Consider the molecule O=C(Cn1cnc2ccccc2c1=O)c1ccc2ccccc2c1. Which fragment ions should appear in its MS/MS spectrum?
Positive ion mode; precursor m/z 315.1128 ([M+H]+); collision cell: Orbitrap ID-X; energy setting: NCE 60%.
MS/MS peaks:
115.0539 6
132.0442 4
141.0696 100 C11H9+
147.0550 15 C8H7N2O+
258.0914 2
